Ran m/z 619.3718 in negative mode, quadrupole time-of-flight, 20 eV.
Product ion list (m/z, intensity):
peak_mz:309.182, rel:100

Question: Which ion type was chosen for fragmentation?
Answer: [2M-H]-
Question: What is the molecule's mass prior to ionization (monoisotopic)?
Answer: 310.1893
Question: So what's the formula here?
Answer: C16H26N2O4
Question: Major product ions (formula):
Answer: 309.182 C16H25N2O4-
